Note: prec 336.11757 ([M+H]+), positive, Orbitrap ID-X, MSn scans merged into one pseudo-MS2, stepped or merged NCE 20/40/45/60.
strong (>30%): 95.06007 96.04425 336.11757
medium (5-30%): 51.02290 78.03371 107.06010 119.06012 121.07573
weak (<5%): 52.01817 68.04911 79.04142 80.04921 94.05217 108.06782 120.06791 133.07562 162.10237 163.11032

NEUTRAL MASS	335.1104
PRECURSOR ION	C16H19FN3O2S+
FRAGMENTS	95.06007 C5H7N2+; 78.03371 C5H4N+; 51.02290 C4H3+
FORMULA	C16H18FN3O2S
RDBE	9
GROUPS	sulfonamide, benzene ring, pyridine, piperazine, aryl fluoride
NAME	1-(4-Fluoro-3-methyl-benzenesulfonyl)-4-pyridin-2-yl-piperazine
SMILES	Cc1cc(S(=O)(=O)N2CCN(c3ccccn3)CC2)ccc1F
